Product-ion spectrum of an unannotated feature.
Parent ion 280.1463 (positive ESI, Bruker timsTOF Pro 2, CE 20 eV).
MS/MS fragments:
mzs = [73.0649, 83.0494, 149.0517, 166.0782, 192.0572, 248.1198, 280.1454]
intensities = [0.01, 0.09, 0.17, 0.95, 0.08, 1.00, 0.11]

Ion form [M+H]+; neutral M computed as 280.1463 - 1.0073 = 279.1390.
The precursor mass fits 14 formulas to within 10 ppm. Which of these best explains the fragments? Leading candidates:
C15H22NO2P +0.7 ppm, 100%
C14H18FN3O2 +2.6 ppm, 100%
C13H23ClFNO2 -4.0 ppm, 96%
C7H15F2N9O +8.1 ppm, 100%
C9H21N5O3S +9.0 ppm, 100%
The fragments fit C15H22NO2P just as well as C14H18FN3O2, but the true formula is C14H18FN3O2 (+2.6 ppm, RDBE 7).
Fragment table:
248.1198 C13H15FN3O+, loss of methanol (CH4O)
192.0572 C9H7FN3O+, loss of C5H12O
166.0782 C8H9FN3+, loss of C6H10O2
149.0517 C8H6FN2+, loss of C6H13NO2
83.0494 C5H7O+, loss of C9H12FN3O
With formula C14H18FN3O2, the structure that explains the spectrum is O=C(CC(C)(C)OC)NCc1nc2c(F)cccc2[nH]1.
